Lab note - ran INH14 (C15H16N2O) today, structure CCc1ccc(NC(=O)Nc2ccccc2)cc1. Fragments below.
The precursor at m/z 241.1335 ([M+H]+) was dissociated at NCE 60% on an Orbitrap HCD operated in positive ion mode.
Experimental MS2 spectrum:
77.0383 6
92.0492 3
93.0570 21
93.0695 3
94.0648 100
95.0489 27
105.0445 5
120.0806 4
122.0963 6
